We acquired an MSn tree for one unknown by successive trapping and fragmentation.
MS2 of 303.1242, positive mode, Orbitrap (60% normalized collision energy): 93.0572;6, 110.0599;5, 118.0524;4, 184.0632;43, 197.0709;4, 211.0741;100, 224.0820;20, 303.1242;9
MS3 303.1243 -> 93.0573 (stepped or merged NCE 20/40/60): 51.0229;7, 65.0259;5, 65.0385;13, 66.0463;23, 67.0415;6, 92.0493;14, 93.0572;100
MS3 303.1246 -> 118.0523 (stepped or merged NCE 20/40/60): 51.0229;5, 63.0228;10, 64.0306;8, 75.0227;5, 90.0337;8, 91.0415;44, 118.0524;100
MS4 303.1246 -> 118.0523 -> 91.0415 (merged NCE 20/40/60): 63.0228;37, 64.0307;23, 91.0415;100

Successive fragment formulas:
C18H15N4O+ -(C12H8N3O)-> C6H7N+
Q: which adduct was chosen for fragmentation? [M+H]+
State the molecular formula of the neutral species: C18H14N4O
Name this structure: 4-([1,3]oxazolo[4,5-b]pyridin-2-yl)-N-(pyridin-2-ylmethyl)aniline
Proposed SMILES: c1ccc(CNc2ccc(-c3nc4ncccc4o3)cc2)nc1
